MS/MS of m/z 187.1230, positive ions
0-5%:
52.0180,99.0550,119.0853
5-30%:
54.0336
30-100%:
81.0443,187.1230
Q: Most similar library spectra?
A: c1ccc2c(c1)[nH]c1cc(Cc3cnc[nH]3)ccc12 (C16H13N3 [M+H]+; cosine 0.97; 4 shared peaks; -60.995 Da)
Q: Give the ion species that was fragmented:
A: [M+H]+
Q: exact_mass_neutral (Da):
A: 186.1157
Q: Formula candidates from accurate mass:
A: C12H14N2 (+0.1 ppm)
Q: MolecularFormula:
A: C12H14N2
Q: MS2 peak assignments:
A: 81.0443 C4H5N2+
Q: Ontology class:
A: Xylenes
Q: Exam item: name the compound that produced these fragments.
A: Detomidine
Q: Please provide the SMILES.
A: Cc1cccc(Cc2cnc[nH]2)c1C
Q: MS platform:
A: Orbitrap ID-X, MSn scans merged into one pseudo-MS2
Q: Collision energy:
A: merged NCE 20/30/40/45/60
